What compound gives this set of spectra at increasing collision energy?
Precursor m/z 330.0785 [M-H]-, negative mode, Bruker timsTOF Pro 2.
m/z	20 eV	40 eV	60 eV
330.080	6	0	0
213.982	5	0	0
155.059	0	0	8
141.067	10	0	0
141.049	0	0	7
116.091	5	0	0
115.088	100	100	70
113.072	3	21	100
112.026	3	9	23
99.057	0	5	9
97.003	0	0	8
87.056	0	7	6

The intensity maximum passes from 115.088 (C5H11N2O-) at low energy to 113.072 (C5H9N2O-) at high energy.
Dominant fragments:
115.088 C5H11N2O-; 113.072 C5H9N2O-
What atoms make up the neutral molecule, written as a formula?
C14H19Cl2N3O2
What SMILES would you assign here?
CCN(CC(=O)NC)C(=O)NC(C)c1ccc(Cl)c(Cl)c1
What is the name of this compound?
2-({[1-(3,4-dichlorophenyl)ethyl]carbamoyl}(ethyl)amino)-N-methylacetamide
